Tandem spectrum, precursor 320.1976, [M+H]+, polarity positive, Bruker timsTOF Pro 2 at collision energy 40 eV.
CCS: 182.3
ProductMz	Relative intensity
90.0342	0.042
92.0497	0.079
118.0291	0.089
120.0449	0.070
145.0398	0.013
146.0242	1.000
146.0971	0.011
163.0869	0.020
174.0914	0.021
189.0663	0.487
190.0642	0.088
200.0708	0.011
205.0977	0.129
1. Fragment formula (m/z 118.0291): C7H4NO+
2. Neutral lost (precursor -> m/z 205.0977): C6H13NO
3. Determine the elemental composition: C17H25N3O3
4. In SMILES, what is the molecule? CC(C)NC(=O)Nc1cccc(C(=O)N2CCOCC2(C)C)c1
